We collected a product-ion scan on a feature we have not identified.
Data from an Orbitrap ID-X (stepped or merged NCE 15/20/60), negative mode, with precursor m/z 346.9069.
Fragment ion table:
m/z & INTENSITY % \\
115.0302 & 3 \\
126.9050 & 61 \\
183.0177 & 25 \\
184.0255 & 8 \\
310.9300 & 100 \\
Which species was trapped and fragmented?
[M+Cl]-
Neutral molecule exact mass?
311.9371
State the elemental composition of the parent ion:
C8H4ClF3IN2-
What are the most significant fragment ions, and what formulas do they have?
310.9300 C8H3F3IN2-, 183.0177 C8H2F3N2-, 126.9050 I-
Deduce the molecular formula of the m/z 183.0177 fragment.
C8H2F3N2-
What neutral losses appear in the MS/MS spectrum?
ClH (hydrogen chloride) to 310.9300
Fingerprint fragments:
126.9050 = iodide
Proposed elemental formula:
C8H4F3IN2
What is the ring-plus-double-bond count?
6
Groups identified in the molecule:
benzene ring, pyrazole, trifluoromethyl
Annotated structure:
FC(F)(F)c1ccc2c(I)[nH]nc2c1
